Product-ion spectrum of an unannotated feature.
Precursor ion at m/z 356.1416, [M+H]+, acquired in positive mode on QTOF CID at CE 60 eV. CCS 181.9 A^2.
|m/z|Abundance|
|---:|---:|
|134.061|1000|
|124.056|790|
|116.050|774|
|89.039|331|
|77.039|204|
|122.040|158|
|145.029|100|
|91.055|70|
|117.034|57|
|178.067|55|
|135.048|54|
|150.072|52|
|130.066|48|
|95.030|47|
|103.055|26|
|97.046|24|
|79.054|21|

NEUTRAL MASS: 355.1332
FRAGMENTS: 134.061 C8H8NO+, 124.056 C7H7FN+, 116.050 C8H6N+
FORMULA: C19H18FN3O3
GROUPS: amide; lactam; benzene ring; aryl fluoride
SMILES: NC(=O)c1ccccc1CC(=O)NC1CCN(c2ccccc2F)C1=O
